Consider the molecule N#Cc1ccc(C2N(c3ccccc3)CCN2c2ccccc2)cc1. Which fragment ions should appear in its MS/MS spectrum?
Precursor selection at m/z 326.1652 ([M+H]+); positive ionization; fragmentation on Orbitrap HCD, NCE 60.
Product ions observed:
68.0491/3
91.0538/5 (C7H7+)
93.0695/5
95.0487/6
103.0538/11 (C8H7+)
104.0489/3 (C7H6N+)
109.0755/5
116.0491/3 (C8H6N+)
118.0646/25 (C8H8N+)
119.0726/3 (C8H9N+)
120.0803/100 (C8H10N+)
207.0913/9 (C14H11N2+)
